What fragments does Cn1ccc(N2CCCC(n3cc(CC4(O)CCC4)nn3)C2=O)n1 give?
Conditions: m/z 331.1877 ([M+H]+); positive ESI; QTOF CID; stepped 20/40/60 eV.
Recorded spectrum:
108.0560 177 C5H6N3+
110.0716 333 C5H8N3+
124.0508 62 C5H6N3O+
136.0865 59 C7H10N3+
150.1028 999 C8H12N3+
160.1122 60
177.1137 68 C9H13N4+
178.0982 341 C9H12N3O+
195.1242 132 C9H15N4O+
285.1709 79
313.1774 665 C16H21N6O+
331.1878 221 C16H23N6O2+
CCS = 184.6
